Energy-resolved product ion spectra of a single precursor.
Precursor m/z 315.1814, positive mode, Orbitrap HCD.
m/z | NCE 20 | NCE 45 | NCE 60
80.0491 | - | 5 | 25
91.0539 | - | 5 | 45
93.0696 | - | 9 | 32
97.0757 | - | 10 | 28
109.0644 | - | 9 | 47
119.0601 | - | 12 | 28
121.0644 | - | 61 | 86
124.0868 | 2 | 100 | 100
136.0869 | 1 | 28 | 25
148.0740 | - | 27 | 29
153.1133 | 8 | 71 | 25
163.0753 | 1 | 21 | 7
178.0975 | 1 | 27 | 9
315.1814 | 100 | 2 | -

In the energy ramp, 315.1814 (C17H23N4O2+) starts as the base peak and 124.0868 (C6H10N3+) ends as it.
ADDUCT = [M+H]+
FRAGMENTS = 178.0975 C9H12N3O+, 163.0753 C10H11O2+, 153.1133 C7H13N4+, 148.0740 C7H8N4+, 136.0869 C7H10N3+, 124.0868 C6H10N3+, 121.0644 C8H9O+, 119.0601 C7H7N2+
FORMULA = C17H22N4O2
SMILES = Cc1cccc(OCCC(=O)Nc2cn[nH]c2C2CCNC2)c1
